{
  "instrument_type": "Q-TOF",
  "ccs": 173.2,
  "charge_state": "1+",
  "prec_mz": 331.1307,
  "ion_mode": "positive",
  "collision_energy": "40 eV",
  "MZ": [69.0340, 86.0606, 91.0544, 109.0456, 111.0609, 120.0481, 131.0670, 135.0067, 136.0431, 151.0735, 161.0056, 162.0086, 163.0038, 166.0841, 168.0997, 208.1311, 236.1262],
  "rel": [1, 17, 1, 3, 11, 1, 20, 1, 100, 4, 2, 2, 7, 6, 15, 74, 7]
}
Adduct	[M+H]+
Candidate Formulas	C18H14N6O (+1.6 ppm), C12H21F3N2O3S (+2.8 ppm), C14H22ClF3O3 (+7.5 ppm); 62 CHNOPSFCl formulas within 10 ppm
Formula	C12H21F3N2O3S
Smiles	CC(C)(NS(C)(=O)=O)C(=O)NC1CCC(C(F)(F)F)CC1
